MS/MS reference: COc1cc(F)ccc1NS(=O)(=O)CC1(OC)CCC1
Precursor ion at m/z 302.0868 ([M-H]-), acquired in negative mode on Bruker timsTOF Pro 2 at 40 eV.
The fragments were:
#m/e | Relative
63.9630 | 100
76.0204 | 53
78.9727 | 28
79.9562 | 106
110.0417 | 257
125.0273 | 1000
131.0186 | 77
187.9817 | 235
CCS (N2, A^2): 164.0
